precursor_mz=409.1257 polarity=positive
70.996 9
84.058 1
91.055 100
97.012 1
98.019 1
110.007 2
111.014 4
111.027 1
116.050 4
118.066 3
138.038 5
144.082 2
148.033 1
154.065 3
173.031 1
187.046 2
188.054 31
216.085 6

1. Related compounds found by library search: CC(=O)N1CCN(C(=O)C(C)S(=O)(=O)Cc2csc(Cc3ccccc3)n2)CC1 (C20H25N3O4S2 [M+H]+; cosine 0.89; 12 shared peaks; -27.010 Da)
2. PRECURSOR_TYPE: [M+H]+
3. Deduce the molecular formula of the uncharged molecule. C19H24N2O4S2
4. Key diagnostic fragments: 91.055 = benzyl/tropylium
5. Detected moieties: amide; sulfone; benzene ring; thiazole
6. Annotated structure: CC(C(=O)NCC1CCCO1)S(=O)(=O)Cc1csc(Cc2ccccc2)n1
7. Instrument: Bruker timsTOF Pro 2
8. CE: 60 eV
9. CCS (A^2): 191.3
